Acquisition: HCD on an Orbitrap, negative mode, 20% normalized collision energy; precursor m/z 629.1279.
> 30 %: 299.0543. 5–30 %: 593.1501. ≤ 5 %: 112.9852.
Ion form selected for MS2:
[M+Cl]-
Formula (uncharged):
C27H30O15
Which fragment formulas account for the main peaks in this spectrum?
593.1501 C27H29O15-
To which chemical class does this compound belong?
Phenylpropanoids and polyketides > Coumarins and derivatives > Coumarin glycosides
Which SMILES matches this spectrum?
COc1cc(OC2OC(COC3OCC(O)(CO)C3O)C(O)C(O)C2O)c2c(-c3ccc(O)c(O)c3)cc(=O)oc2c1
